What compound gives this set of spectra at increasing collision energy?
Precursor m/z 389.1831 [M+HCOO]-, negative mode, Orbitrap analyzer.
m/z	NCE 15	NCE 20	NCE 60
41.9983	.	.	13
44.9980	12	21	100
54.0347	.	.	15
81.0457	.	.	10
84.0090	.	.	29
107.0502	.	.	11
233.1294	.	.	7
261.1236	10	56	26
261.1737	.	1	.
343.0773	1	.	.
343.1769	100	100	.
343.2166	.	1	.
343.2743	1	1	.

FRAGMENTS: 343.1769 C18H23N4O3-, 261.1236 C14H17N2O3-, 84.0090 C3H2NO2-, 81.0457 C4H5N2-, 54.0347 C3H4N-, 41.9983 CNO-
FORMULA: C18H24N4O3
SMILES: Cc1cc(C(=O)NCC(O)c2ccnn2C)ccc1N1CCOCC1
